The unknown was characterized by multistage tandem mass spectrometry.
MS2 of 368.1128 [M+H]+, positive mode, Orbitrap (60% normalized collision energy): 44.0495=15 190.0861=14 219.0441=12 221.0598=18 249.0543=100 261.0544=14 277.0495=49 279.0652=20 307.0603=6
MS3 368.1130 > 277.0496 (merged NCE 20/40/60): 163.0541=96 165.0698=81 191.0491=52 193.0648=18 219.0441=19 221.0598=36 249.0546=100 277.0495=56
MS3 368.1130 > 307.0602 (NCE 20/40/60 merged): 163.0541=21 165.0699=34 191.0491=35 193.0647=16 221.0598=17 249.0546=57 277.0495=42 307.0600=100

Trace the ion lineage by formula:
C20H18NO6+ -(C3H9NO2)-> C17H9O4+
C20H18NO6+ -(C2H7NO)-> C18H11O5+
FORMULA	C20H17NO6
SMILES	CN1CCc2cc3c(cc2C1C1OC(=O)c2c1ccc1c2OCO1)OCO3
NAME	bicuculline
